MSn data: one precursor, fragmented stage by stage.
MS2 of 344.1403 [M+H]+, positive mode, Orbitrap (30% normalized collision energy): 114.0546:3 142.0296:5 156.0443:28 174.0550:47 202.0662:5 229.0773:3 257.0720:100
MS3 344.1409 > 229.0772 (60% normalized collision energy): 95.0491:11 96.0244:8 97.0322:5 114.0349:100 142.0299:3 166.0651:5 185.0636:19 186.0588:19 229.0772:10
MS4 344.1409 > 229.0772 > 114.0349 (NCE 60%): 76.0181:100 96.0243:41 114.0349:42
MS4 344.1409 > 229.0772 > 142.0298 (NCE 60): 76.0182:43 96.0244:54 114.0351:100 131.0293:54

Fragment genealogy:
C18H19FN3O3+ -(C5H9NO2)-> C13H10FN2O+ -(C4H6FN)-> C9H4NO+
{"formula": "C18H18FN3O3", "smiles": "Cc1ccc(NC(=O)c2ccc(F)cn2)cc1C(=O)N1CCOCC1", "name": "5-fluoro-N-[4-methyl-3-(morpholine-4-carbonyl)phenyl]pyridine-2-carboxamide"}
